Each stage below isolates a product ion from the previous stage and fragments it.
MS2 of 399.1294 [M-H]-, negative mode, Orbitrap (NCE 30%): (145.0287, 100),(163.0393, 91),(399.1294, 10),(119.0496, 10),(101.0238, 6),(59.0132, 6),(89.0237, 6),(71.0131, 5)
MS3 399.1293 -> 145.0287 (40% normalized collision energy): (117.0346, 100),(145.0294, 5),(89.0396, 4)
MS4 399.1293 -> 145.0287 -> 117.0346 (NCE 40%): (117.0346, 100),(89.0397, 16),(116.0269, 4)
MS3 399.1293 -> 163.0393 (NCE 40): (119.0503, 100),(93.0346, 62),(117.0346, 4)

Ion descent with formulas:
C18H23O10- -(C9H18O8)-> C9H5O2- -(CO)-> C8H5O-
C18H23O10- -(C9H16O7)-> C9H7O3-
Elemental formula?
C18H24O10
Connectivity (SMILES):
O=C(C=Cc1ccc(O)cc1)OC(CO)COC1OC(CO)C(O)C(O)C1O
Which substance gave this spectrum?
Regaloside H
source_family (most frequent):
Liliaceae
